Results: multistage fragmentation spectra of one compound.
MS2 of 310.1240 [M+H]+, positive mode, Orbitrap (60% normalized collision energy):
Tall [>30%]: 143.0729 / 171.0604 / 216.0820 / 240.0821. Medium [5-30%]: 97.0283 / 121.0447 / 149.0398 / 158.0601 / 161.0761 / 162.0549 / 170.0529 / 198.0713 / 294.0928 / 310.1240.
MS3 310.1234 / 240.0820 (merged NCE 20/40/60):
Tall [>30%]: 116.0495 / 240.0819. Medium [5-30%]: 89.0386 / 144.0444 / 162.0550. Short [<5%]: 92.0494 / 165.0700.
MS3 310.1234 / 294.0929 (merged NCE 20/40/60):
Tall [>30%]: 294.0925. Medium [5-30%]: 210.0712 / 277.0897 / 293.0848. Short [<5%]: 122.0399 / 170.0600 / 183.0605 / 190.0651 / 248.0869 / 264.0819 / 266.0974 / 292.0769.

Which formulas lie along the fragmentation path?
C19H17FNO2+, minus CH4 gives C18H13FNO2+
Q: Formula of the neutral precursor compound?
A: C19H16FNO2
Q: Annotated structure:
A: CCc1c(O)cc(-c2ccc(F)cc2)n(-c2ccccc2)c1=O
